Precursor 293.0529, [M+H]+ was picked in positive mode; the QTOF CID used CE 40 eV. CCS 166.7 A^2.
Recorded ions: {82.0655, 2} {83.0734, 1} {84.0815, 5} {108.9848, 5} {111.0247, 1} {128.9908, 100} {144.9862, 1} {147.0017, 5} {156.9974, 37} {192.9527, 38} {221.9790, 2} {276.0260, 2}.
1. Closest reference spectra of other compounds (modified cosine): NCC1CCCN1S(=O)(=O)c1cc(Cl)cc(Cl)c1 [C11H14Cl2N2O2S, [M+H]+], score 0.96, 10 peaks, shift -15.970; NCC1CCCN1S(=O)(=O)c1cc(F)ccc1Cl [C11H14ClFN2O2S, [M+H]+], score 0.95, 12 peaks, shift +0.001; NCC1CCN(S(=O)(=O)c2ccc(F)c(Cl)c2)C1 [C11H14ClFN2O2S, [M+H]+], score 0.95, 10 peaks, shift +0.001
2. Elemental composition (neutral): C11H14ClFN2O2S
3. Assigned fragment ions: 192.9527 C6H3ClFO2S+, 128.9908 C6H3ClF+, 84.0815 C5H10N+
4. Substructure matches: primary amine, sulfonamide, benzene ring, pyrrolidine, aryl fluoride, aryl chloride
5. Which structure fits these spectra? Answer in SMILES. NCC1CCCN1S(=O)(=O)c1ccc(F)c(Cl)c1
6. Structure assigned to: 1-[1-(3-chloro-4-fluorobenzenesulfonyl)pyrrolidin-2-yl]methanamine
